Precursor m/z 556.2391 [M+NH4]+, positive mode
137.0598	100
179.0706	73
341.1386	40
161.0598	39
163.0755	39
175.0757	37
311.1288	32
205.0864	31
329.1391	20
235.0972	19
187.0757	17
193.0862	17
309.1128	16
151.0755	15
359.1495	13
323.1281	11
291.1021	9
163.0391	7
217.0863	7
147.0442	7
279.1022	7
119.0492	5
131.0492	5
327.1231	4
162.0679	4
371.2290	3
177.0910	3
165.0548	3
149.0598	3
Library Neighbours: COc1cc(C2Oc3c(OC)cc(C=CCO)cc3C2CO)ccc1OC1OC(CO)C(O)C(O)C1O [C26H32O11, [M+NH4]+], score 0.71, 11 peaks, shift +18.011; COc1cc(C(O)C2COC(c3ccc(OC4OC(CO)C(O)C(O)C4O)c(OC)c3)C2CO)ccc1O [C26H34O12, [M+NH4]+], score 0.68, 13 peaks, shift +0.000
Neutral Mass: 538.2050
Candidate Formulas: C27H39Cl2F3OS (+0.4 ppm), C28H28F6N2O2 (-0.4 ppm), C26H34O12 (+0.5 ppm), C28H34N4O3S2 (-3.6 ppm); 229 CHNOPSFCl formulas within 5 ppm
Formula: C26H34O12
Smiles: COc1ccc(C(OC2OC(CO)C(O)C(O)C2O)C(CO)Oc2ccc(C=CCO)cc2OC)cc1O
Instrument: Orbitrap ID-X
Collision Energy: NCE 20%
